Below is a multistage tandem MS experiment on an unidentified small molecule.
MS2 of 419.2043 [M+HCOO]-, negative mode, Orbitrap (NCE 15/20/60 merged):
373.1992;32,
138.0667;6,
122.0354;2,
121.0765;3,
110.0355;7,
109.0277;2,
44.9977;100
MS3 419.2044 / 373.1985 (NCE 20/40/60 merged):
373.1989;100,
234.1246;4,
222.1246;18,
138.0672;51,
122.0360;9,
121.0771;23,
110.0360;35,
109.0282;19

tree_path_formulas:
C19H27N6O5-, minus CH2O2 gives C18H25N6O3-
1. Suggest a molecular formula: C18H26N6O3
2. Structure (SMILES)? c1(NCC2CC(=O)N(CCOC)C2c2cnn(C)c2)cc(OCC)ncn1
